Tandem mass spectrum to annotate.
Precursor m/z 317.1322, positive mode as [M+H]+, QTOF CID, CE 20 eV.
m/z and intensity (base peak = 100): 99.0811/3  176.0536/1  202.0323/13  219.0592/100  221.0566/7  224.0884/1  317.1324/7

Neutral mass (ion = [M+H]+): 317.1322 - 1.0073 = 316.1249 Da.
Elemental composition C17H20N2O2S (+1.2 ppm, RDBE 9), picked from 51 formulas within 10 ppm.
Key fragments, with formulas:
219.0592 C11H11N2OS+, loss of C6H10O
202.0323 C11H8NOS+, loss of C6H13NO
Fragment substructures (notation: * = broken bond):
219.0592 *NC(=O)c1cccc(-c2csc(C)n2)c1
202.0323 *C(=O)c1cccc(-c2csc(C)n2)c1
The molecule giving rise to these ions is Cc1nc(-c2cccc(C(=O)NC3(C)CCOCC3)c2)cs1 (C17H20N2O2S).
